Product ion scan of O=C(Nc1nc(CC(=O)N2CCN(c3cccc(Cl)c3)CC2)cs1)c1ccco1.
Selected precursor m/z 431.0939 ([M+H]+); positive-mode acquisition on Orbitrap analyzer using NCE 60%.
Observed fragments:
major:
95.0123,154.0412,197.0836,207.0220
moderate:
44.0493,119.0724,120.0439,138.9956,148.0388,180.0110,217.0064
minor:
93.0331,179.0272,195.0678,235.0170
